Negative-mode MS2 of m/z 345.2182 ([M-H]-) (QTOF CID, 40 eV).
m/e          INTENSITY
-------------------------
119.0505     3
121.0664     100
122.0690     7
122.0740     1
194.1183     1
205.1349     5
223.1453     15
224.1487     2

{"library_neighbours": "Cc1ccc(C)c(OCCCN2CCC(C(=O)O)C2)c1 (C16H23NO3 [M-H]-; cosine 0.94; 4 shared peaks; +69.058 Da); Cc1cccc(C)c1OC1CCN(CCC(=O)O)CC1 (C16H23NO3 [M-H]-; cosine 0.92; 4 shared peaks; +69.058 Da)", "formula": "C20H30N2O3", "fragments": "223.1453 C12H19N2O2-, 205.1349 C12H17N2O-, 121.0664 C8H9O-", "smiles": "C1CC(C)(C)CCC1(NC(=O)CCOc1ccc(C)c(C)c1)C(N)=O"}
